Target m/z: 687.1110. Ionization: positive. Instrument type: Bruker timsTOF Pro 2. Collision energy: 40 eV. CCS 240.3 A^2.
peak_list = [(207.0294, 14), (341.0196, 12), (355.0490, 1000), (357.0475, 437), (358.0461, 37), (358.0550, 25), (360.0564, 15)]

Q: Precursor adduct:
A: [2M+Na]+
Q: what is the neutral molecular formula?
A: C13H17ClN2O4S
Q: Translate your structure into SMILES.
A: COc1ccc(Cl)cc1S(=O)(=O)N1CCN(C(C)=O)CC1
